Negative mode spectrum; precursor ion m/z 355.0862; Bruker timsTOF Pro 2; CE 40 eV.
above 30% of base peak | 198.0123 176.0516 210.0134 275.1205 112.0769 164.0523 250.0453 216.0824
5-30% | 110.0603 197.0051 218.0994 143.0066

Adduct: [M-H]-
Fragments: 210.0134 C10H6ClFNO-; 198.0123 C9H6ClFNO-; 176.0516 C10H7FNO-
Formula: C16H18ClFN2O4
Rdbe: 8
Smiles: CNC(=O)C1CCC(C(=O)O)N(C(=O)c2cc(C)c(F)cc2Cl)C1
